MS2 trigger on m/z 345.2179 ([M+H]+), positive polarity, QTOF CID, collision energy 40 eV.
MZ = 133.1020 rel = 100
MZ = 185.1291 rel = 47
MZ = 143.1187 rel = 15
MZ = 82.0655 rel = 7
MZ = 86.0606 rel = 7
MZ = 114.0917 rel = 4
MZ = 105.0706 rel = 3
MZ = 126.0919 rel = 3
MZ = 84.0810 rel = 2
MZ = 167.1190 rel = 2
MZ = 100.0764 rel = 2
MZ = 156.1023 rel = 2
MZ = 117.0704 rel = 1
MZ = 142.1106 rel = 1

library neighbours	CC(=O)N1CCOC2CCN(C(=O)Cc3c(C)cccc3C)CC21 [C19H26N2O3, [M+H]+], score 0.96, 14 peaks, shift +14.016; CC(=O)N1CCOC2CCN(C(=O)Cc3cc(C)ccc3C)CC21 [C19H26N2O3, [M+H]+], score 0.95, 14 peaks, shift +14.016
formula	C20H28N2O3
groups	amide; benzene ring; piperidine; morpholine
smiles	CC(=O)N1CCOC2CCN(C(=O)Cc3c(C)cc(C)cc3C)CC21
